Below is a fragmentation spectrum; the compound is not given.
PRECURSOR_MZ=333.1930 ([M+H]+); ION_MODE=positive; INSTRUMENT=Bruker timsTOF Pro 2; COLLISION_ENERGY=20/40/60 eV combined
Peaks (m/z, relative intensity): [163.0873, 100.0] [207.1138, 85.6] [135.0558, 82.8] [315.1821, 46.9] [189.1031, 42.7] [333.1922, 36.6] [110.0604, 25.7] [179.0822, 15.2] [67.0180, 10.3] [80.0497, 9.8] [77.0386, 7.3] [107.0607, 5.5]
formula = C17H24N4O3
smiles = CCc1cnc(CNC(=O)c2c3c(nn2CC)C(C)OC(C)C3)o1
